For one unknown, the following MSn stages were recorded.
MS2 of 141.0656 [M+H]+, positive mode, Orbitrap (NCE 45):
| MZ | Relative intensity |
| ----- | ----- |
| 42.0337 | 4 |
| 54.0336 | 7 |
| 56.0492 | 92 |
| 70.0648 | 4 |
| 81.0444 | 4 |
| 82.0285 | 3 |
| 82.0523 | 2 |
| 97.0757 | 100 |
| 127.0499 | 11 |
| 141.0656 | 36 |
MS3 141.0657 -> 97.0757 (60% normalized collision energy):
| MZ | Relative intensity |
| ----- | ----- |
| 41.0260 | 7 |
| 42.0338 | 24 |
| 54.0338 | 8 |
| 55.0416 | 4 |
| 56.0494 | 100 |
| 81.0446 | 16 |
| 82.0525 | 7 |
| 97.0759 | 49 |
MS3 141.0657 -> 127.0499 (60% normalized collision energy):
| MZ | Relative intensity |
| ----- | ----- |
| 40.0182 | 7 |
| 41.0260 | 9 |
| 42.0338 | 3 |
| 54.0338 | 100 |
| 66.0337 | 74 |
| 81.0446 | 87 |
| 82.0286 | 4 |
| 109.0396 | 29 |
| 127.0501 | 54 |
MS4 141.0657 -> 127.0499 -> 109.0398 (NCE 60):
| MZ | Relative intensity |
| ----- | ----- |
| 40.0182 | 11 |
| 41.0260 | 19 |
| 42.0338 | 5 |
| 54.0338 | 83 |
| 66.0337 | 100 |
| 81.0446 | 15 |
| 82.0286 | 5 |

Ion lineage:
C6H9N2O2+ -(CO2)-> C5H9N2+
C6H9N2O2+ -(CH2)-> C5H7N2O2+ -(H2O)-> C5H5N2O+
1. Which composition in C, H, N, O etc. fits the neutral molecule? C6H8N2O2
2. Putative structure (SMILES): O=C(O)c1cnc(C)n1C
